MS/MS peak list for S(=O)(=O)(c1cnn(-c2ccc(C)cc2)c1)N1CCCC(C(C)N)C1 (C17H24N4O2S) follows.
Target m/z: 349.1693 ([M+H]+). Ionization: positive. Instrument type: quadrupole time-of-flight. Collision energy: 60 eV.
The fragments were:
128.0625: 100; 118.0656: 67; 129.0698: 49; 91.0547: 46 [C7H7+]; 127.0546: 42; 157.0757: 5 [C10H9N2+]; 103.0543: 5; 77.0386: 5 [C6H5+]; 96.0808: 4 [C6H10N+]; 110.0965: 2 [C7H12N+]
Ion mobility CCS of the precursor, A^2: 190.6
